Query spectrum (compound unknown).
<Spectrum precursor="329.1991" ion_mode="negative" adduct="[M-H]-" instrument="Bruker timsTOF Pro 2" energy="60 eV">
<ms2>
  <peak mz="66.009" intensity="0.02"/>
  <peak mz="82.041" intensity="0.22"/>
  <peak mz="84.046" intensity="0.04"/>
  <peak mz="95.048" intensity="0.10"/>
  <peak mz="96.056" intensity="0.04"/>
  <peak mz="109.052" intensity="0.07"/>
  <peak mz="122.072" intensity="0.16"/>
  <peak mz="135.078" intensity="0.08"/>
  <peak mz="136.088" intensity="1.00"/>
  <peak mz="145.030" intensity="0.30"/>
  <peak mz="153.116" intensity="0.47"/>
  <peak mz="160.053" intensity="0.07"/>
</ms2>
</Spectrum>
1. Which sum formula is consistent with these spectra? C18H26N4O2
2. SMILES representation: COc1cccc(C(C)CC(=O)NC(c2nnc(C)[nH]2)C(C)C)c1
3. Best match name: 3-(3-methoxyphenyl)-N-[2-methyl-1-(5-methyl-4H-1,2,4-triazol-3-yl)propyl]butanamide
